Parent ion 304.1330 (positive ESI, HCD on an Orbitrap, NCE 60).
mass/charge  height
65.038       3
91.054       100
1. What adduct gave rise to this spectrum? [M+H]+
2. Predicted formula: C20H17NO2
3. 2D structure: O=C1CCCc2c1c1ccccc1c(=O)n2Cc1ccccc1
